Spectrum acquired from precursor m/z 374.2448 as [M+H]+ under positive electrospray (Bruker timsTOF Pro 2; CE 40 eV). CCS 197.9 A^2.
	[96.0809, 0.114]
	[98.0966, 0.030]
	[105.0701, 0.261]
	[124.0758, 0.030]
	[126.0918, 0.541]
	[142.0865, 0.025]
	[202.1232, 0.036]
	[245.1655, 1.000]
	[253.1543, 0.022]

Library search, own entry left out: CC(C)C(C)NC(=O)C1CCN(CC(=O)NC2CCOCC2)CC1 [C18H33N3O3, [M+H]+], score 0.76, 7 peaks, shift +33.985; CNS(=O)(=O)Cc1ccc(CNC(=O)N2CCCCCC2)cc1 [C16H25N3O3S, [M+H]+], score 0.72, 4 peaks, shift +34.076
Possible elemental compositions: C14H31N9OS (+0.8 ppm), C20H36ClNO3 (-2.3 ppm), C21H31N3O3 (+2.6 ppm), C11H29F2N9O3 (+3.7 ppm); 28 CHNOPSFCl formulas within 10 ppm
Assigned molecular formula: C21H31N3O3
Structure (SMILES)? Cc1ccc(CNC(=O)C2CCN(CCC(=O)N3CCOCC3)CC2)cc1
